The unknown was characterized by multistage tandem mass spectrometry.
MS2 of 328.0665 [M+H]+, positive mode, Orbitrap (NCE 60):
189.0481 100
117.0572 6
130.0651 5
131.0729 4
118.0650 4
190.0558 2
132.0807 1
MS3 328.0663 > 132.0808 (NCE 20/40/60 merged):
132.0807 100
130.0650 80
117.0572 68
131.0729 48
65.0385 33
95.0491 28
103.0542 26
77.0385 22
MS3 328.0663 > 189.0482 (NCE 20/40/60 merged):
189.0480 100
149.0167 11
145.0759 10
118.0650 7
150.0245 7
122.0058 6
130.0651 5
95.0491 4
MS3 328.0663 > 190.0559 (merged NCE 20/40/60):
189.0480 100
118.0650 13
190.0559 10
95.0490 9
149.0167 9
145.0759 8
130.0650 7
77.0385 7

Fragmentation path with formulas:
C17H15ClN3S+ -(C7H6ClN)-> C10H9N2S+
C17H15ClN3S+ -(C7H5ClN)-> C10H10N2S+
What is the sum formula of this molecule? C17H14ClN3S
Annotated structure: Cc1csc(=NN=Cc2ccccc2Cl)n1-c1ccccc1
